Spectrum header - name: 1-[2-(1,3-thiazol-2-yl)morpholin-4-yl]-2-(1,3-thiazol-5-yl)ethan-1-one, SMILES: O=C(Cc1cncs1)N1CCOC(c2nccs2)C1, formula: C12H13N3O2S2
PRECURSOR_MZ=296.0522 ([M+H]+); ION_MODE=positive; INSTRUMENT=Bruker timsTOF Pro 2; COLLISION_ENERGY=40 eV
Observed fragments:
major | 72.045, 98.007, 100.022, 126.002, 171.060
moderate | 98.991, 110.007, 112.023, 153.048, 211.054
minor | 70.995, 86.007, 127.998, 139.032, 169.045, 195.009
CCS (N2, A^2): 163.9
